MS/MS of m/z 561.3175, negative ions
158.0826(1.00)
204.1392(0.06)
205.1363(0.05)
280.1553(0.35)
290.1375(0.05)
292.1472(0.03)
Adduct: [2M-H]-
Neutral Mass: 281.1627
Formula: C15H23NO4
Fragments: 280.1553 C15H22NO4-, 204.1392 C13H18NO-, 158.0826 C7H12NO3-
Rdbe: 5
Groups: carboxylic acid; amide; methoxy; pyrrolidine
Smiles: COC1CC(CC(=O)O)N(C(=O)CC2=CCCCC2)C1
Instrument: Bruker timsTOF Pro 2
Collision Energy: 40 eV
Ccs: 231.1
